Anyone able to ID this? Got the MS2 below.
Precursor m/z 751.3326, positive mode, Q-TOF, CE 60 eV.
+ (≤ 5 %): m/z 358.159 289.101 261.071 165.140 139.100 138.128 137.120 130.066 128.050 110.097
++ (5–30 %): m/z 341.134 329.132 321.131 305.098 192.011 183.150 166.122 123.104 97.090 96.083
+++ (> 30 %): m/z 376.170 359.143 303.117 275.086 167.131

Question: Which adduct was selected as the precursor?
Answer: [2M+H]+
Question: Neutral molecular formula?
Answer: C19H25N3O3S
Question: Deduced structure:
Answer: NC1CCOC(C2CCCCN2S(=O)(=O)c2cccc3cnccc23)C1
Question: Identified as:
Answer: 2-[1-(isoquinoline-5-sulfonyl)piperidin-2-yl]oxan-4-amine
